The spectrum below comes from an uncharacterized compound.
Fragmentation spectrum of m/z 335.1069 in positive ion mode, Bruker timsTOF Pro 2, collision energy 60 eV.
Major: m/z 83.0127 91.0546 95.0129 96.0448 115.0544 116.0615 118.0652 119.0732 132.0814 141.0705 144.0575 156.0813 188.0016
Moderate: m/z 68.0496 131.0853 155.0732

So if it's [M+H]+, the molecule itself is 335.1069 - 1.0073 = 334.0996 Da.
Accurate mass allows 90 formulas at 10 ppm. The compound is C16H18N2O4S (+2.7 ppm, 9 rings plus double bonds).
So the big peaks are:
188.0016 C6H6NO4S+, loss of C10H13N
156.0813 C11H10N+, loss of C5H9NO4S
144.0575 C10H8O+, loss of C6H11N2O3S
119.0732 C8H9N+, loss of C8H10NO4S
118.0652 C8H8N+, loss of C8H11NO4S
115.0544 C9H7+, loss of C7H12N2O4S
96.0448 C5H6NO+, loss of C11H13NO3S
95.0129 C5H3O2+, loss of C11H16N2O2S
91.0546 C7H7+, loss of C9H12N2O4S; benzyl/tropylium
Hence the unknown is CCc1cccc2c1N(C(=O)c1coc(S(=O)(=O)NC)c1)CC2, corresponding to C16H18N2O4S.
